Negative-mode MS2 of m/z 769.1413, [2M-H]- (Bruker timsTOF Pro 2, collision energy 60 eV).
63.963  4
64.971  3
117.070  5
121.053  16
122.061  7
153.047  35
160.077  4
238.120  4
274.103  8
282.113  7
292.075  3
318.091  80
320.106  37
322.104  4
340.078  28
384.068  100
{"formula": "C17H20ClNO5S", "smiles": "CC(C)(C(=O)N1CC2(C1)C(C(=O)O)CCS2(=O)=O)c1ccccc1Cl"}
